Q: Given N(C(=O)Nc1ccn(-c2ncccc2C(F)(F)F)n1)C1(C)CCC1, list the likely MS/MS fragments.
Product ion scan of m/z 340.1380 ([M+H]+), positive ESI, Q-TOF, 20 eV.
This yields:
209.064 2
235.044 3 C10H5F2N4O+
252.070 2 C10H8F2N5O+
255.049 15 C10H6F3N4O+
272.076 100 C10H9F3N5O+
340.139 7 C15H17F3N5O+
